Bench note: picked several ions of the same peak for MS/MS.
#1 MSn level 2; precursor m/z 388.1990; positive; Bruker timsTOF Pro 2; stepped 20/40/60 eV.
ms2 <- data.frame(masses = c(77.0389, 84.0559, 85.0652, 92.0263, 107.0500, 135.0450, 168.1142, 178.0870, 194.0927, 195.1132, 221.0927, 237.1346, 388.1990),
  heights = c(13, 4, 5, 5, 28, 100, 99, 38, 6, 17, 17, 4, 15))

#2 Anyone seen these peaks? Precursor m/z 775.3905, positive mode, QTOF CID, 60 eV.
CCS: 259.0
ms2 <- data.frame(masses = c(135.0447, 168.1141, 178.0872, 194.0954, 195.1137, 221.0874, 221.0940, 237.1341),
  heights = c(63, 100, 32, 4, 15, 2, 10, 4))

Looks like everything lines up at 387.1917 from 388.1990 as [M+H]+, 387.1916 from 775.3905 as [2M+H]+ neutral.
Formula	C19H25N5O4
Fragments	from the [2M+H]+ precursor, 221.0940 C11H13N2O3+, 195.1137 C10H15N2O2+, 178.0872 C10H12NO2+, 168.1141 C8H14N3O+, 135.0447 C8H7O2+
Smiles	COc1cccc(C(=O)NCCNC(=O)Nc2cnn(CC3CCCO3)c2)c1
